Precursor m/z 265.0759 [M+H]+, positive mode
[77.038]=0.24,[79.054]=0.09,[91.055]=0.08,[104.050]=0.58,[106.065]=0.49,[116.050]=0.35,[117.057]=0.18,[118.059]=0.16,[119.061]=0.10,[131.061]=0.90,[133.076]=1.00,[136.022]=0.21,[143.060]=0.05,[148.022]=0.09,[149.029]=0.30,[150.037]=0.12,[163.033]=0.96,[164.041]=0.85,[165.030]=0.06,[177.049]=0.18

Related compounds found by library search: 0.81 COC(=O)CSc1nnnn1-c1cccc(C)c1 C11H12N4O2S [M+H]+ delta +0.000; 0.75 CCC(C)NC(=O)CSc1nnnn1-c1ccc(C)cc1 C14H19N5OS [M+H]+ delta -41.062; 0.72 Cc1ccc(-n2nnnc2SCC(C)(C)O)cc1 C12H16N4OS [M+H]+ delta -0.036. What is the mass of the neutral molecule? 264.0681. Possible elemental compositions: C12H18Cl2O2 (+0.9 ppm), C11H12N4O2S (+2.0 ppm), C16H9FN2O (-4.8 ppm), C8H11ClF2N6 (-5.9 ppm); 28 CHNOPSFCl formulas within 10 ppm. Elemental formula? C11H12N4O2S. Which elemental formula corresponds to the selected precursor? C11H13N4O2S+. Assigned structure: COC(=O)CSc1nnnn1-c1ccccc1C. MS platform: Bruker timsTOF Pro 2. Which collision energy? 40 eV. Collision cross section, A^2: 152.2.
